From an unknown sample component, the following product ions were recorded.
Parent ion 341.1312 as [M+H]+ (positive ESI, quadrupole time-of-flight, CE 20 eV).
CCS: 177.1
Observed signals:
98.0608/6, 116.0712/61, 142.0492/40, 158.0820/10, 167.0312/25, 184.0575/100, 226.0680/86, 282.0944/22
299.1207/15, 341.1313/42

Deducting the [M+H]+ adduct from the precursor gives 341.1312 - 1.0073 = 340.1239 Da.
Even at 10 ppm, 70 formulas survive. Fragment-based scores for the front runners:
C11H16N8O5 -1.3 ppm, 100%
C16H18F2N2O4 +1.4 ppm, 100%
C10H20N4O9 +2.6 ppm, 100%
Tie-break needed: C16H18F2N2O4 = C11H16N8O5 on fragment coverage. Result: C16H18F2N2O4 (+1.4 ppm, RDBE 8).
Proposed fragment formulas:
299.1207 C14H17F2N2O3+, loss of ketene (C2H2O)
282.0944 C14H14F2NO3+, loss of C2H5NO
226.0680 C11H10F2NO2+, loss of C5H9NO2
184.0575 C9H8F2NO+, loss of C7H11NO3
167.0312 C9H5F2O+, loss of C7H14N2O3
142.0492 C6H8NO3+, loss of C10H11F2NO
116.0712 C5H10NO2+, loss of C11H9F2NO2
Fragments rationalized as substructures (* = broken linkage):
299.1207 *NC(CC(=O)N1CCC(C(=O)O)C1)c1c(F)cccc1F
282.0944 *C(CC(=O)N1CCC(C(=O)O)C1)c1c(F)cccc1F
226.0680 *C(=O)CC(NC(C)=O)c1c(F)cccc1F
184.0575 *C(NC(C)=O)c1c(F)cccc1F
Structure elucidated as c1ccc(F)c(C(CC(=O)N2CCC(C(=O)O)C2)NC(C)=O)c1F; its formula is C16H18F2N2O4.
